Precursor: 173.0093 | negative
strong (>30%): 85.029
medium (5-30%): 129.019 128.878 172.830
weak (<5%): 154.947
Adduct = [M-H]-
Candidate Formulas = C6H6O6 (+0.8 ppm), C4H8F2O3S (+2.0 ppm), C7H10OS2 (-4.2 ppm)
Formula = C6H6O6
Fragments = 129.019 C5H5O4-; 85.029 C4H5O2-
Neutral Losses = CO2 (carbon dioxide) to 129.019
Class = Carboxylic acids and derivatives / Tricarboxylic acids and derivatives
Np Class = Fatty acids / Fatty Acids and Conjugates
Groups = carboxylic acid
Smiles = O=C(O)C=C(CC(=O)O)C(=O)O
Reported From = Oryza sativa, Homo sapiens, Aconitum japonicum, Aconitum barbatum
Instrument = Orbitrap ID-X
Collision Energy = NCE 20
